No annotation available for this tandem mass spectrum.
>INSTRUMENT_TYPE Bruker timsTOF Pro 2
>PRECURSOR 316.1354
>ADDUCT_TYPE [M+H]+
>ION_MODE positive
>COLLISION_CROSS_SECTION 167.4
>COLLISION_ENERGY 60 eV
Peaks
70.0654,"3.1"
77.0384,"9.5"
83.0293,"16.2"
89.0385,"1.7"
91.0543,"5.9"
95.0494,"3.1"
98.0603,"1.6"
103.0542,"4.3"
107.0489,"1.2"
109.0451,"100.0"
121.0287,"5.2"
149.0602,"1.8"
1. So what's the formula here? C18H18FNO3
2. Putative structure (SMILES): c1(CC(=O)N(C)CC2COc3ccccc3O2)cccc(F)c1
